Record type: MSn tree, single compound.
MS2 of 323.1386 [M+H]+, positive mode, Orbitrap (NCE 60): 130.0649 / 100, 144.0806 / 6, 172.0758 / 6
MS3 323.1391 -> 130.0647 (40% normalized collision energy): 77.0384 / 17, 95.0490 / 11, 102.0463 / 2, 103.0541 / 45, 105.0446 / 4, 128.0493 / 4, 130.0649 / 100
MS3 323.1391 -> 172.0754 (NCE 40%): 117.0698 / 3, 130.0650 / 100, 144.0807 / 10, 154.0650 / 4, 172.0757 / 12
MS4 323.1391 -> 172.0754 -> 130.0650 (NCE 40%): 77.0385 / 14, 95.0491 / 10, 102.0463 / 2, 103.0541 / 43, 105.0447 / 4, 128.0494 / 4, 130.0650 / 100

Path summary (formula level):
C19H19N2O3+ -(C10H11NO3)-> C9H8N+
C19H19N2O3+ -(C8H9NO2)-> C11H10NO+ -(C2H2O)-> C9H8N+
Question: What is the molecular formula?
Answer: C19H18N2O3
Question: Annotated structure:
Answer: COC(=O)c1cccc(NC(=O)CCc2cccc3[nH]ccc23)c1
Question: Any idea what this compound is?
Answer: METHYL 3-[3-(1H-INDOL-4-YL)PROPANAMIDO]BENZOATE
